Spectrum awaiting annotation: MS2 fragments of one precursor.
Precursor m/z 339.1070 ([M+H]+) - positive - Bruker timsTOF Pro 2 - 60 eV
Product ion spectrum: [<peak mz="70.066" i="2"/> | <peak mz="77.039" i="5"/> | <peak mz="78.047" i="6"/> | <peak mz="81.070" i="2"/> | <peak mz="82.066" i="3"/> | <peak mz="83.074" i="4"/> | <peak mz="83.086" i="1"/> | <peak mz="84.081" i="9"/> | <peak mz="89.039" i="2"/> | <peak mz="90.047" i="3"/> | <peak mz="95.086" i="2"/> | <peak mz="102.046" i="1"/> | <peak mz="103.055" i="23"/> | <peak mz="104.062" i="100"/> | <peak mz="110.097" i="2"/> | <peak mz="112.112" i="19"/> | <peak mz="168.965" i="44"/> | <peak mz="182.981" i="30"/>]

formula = C16H23BrN2O
smiles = c1cccc(CCC(=O)N2CCCC(C(C)N)C2)c1Br
name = 1-[3-(1-aminoethyl)piperidin-1-yl]-3-(2-bromophenyl)propan-1-one
